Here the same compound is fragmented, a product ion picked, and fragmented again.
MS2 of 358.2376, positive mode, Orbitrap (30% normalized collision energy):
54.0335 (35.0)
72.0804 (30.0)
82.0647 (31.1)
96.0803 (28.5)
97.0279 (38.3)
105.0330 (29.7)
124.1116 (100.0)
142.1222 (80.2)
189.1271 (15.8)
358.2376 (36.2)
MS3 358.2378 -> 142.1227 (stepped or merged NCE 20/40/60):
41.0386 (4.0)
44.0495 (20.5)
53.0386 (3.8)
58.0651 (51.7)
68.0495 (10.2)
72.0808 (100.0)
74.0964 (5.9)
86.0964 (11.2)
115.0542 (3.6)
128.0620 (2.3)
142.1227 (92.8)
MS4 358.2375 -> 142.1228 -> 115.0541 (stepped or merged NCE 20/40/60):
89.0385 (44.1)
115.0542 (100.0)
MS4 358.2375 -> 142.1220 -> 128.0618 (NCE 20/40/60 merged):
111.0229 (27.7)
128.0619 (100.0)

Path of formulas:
C22H32NO3+ -(C14H16O2)-> C8H16NO+
ADDUCT	[M+H]+
FORMULA	C22H31NO3
CLASS	Benzene and substituted derivatives
SMILES	c1cccc(C(O)(C(=O)OCC#CCN(CC)CC)C2CCCCC2)c1
NAME	oxybutynin
